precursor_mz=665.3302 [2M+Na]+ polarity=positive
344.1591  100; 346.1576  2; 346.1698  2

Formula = C16H23N3O4
Fragments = 344.1591 C16H23N3NaO4+
Instrument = Bruker timsTOF Pro 2
Collision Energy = 20 eV
Ccs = 249.2
